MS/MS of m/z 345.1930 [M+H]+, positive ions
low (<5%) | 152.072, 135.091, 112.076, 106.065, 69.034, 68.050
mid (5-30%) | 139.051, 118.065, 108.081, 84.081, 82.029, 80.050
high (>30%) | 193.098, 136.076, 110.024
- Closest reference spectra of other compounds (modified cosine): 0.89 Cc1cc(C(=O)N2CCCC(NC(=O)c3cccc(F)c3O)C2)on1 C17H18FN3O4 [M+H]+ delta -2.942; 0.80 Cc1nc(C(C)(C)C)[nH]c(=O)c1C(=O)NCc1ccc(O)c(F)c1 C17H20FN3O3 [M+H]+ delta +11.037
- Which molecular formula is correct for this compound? C18H24N4O3
- Report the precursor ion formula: C18H25N4O3+
- Key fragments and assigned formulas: 193.098 C10H13N2O2+, 136.076 C8H10NO+, 110.024 C5H4NO2+
- Structure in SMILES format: Cc1cc(C(=O)N2CCCC(NC(=O)CCCn3cccc3)C2)on1
- Instrument: Bruker timsTOF Pro 2
- CE: 40 eV
- CCS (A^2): 180.4
